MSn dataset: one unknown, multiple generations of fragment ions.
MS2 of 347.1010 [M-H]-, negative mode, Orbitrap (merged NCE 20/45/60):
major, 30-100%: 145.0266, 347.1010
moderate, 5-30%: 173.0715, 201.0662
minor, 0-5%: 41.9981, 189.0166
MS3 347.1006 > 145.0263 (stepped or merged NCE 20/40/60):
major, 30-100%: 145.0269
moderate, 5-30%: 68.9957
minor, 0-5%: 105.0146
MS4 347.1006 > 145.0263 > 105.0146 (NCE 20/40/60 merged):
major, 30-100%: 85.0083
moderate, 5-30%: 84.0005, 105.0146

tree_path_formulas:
C18H14F3N2O2- -(C11H10N2O2)-> C7H4F3- -(F2H2)-> C7H2F-
FORMULA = C18H15F3N2O2
SMILES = C1(=O)CCCN1c1cccc(NC(=O)c2ccc(C(F)(F)F)cc2)c1
NAME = N-[3-(2-oxopyrrolidin-1-yl)phenyl]-4-(trifluoromethyl)benzamide
